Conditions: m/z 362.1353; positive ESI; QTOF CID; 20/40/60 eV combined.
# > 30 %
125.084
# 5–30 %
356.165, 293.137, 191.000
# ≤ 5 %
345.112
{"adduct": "[M+NH4]+", "formula": "C15H18F2N2O3S", "fragments": "125.084 C7H11NO+", "rdbe": "7", "smiles": "C=CCN1CCC(N(C)S(=O)(=O)c2cc(F)c(C)cc2F)C1=O"}
